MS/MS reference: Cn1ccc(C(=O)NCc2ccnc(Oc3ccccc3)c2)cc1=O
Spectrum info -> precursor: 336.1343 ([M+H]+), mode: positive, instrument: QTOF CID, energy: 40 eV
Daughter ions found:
78.034 (9) 80.050 (44) 108.045 (57) 110.060 (8) 136.040 (100) 156.081 (56) 172.076 (17) 184.076 (14) 185.083 (27) 199.087 (73) 227.081 (11) 336.134 (47)
